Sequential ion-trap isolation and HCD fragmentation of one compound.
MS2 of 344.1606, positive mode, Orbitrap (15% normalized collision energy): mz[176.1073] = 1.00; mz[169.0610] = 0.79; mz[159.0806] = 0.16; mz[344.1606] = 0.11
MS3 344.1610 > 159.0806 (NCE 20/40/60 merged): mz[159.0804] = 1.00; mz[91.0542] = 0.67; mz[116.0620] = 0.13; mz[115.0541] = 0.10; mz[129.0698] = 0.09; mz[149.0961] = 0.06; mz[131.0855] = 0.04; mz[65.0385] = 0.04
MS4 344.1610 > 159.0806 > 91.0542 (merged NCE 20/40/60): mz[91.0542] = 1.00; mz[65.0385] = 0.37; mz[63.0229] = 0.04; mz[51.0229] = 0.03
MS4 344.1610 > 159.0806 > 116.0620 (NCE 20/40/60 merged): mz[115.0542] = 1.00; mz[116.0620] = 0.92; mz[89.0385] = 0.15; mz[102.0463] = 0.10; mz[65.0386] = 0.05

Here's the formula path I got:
C18H22N3O4+ -(C7H11N3O3)-> C11H11O+ -(C4H4O)-> C7H7+
C18H22N3O4+ -(C7H11N3O3)-> C11H11O+ -(C2H3O)-> C9H8+
Which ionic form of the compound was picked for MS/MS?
[M+H]+
Molecular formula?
C18H21N3O4
Inferred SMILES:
O=C(NCc1cn(CCO)c(=O)[nH]c1=O)c1ccc2c(c1)CCCC2
